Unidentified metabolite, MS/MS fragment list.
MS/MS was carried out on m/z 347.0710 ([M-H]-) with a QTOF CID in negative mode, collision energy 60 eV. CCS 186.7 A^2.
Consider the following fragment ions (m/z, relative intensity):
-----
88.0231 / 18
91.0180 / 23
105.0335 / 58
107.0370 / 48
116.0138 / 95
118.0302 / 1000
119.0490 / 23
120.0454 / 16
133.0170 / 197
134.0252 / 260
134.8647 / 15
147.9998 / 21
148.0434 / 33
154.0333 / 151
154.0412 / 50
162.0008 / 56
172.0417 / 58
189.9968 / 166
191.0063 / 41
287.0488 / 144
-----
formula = C16H16N2O5S
smiles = COc1cc(NC(=O)c2cnc(C3CCCO3)s2)ccc1C(=O)O
